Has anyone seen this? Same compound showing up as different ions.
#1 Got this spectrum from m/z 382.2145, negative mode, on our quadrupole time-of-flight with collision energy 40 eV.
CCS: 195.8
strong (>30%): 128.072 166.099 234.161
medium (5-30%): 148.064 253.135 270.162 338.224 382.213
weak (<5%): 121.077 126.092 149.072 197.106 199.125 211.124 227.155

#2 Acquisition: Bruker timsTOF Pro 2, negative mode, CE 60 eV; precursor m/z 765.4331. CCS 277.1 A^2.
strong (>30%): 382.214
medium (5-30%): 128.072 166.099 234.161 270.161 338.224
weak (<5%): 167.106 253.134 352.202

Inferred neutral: 383.2218 from 382.2145 as [M-H]-; 383.2202 from 765.4331 as [2M-H]-
1. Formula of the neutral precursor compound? C22H29N3O3
2. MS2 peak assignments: from the [2M-H]- precursor, 382.214 C22H28N3O3-, 338.224 C21H28N3O-, 234.161 C13H20N3O-, 166.099 C8H12N3O-, 128.072 C6H10NO2-
3. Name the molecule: 1-(3-{3,5-dimethyl-1-[(4-methylphenyl)methyl]-1H-pyrazol-4-yl}propanoyl)-3-methylpyrrolidine-3-carboxylic acid
4. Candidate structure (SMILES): Cc1ccc(Cn2nc(C)c(CCC(=O)N3CCC(C)(C(=O)O)C3)c2C)cc1
